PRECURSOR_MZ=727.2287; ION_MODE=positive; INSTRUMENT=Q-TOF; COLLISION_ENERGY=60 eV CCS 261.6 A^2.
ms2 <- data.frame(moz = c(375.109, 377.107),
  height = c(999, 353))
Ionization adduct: [2M+Na]+. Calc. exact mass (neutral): 352.1190. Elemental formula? C17H21ClN2O4.
